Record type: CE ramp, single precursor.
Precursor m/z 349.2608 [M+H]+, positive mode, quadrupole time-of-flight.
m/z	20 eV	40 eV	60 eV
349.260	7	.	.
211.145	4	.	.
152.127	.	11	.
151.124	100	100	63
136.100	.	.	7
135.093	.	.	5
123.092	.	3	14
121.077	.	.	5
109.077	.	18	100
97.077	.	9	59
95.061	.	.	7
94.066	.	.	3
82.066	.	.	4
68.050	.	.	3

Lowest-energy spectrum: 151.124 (C9H15N2+) on top. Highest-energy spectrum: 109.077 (C6H9N2+) on top.
{"formula": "C19H32N4O2", "smiles": "c1c(CN2CCCCC2C(=O)N2CCOCC2)c(C(C)(C)C)nn1C", "name": "4-{1-[(3-tert-butyl-1-methyl-1H-pyrazol-4-yl)methyl]piperidine-2-carbonyl}morpholine"}
